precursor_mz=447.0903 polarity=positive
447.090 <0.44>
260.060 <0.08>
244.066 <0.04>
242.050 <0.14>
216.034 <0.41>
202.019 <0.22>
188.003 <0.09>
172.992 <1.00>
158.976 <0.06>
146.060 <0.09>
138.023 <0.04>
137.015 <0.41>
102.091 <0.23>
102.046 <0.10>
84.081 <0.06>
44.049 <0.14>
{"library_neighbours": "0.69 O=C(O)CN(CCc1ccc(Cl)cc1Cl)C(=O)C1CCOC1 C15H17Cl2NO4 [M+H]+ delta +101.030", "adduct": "[M+H]+", "candidate_formulas": "C11H19ClF4N4O8 (+0.6 ppm), C20H21F3O4S2 (-0.7 ppm), C19H24Cl2N2O4S (-0.8 ppm), C17H16FN8O2PS (-1.9 ppm), C20H25Cl2FN2S2 (+2.2 ppm); 188 CHNOPSFCl formulas within 5 ppm", "formula": "C19H24Cl2N2O4S", "fragments": "242.050 C12H14Cl2N+; 216.034 C10H12Cl2N+; 202.019 C9H10Cl2N+; 172.992 C8H7Cl2+; 137.015 C8H6Cl+; 102.091 C5H12NO+; 102.046 C8H6+; 44.049 C2H6N+", "class": "Benzenoids > Benzene and substituted derivatives > Sulfanilides", "smiles": "CN(CCc1ccc(Cl)c(Cl)c1)CC(O)COc1ccc(NS(C)(=O)=O)cc1", "instrument": "Orbitrap ID-X", "collision_energy": "stepped or merged NCE 20/45/60"}
